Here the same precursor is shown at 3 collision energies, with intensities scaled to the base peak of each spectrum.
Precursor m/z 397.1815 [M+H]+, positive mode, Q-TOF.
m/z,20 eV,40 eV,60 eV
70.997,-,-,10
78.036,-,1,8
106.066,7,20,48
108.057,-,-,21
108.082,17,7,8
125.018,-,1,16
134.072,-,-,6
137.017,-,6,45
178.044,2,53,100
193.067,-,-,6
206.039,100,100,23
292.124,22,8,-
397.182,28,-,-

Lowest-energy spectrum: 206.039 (C9H8N3OS+) on top. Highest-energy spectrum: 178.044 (C8H8N3S+) on top.
- Which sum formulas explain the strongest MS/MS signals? 292.124 C13H18N5OS+, 206.039 C9H8N3OS+, 178.044 C8H8N3S+, 137.017 C6H5N2S+, 125.018 C5H5N2S+, 108.082 C7H10N+, 106.066 C7H8N+
- What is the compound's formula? C20H24N6OS
- Candidate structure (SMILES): c1ccncc1C(C)N1CCN(C(=O)c2sc(-c3cnn(C)c3)nc2C)CC1
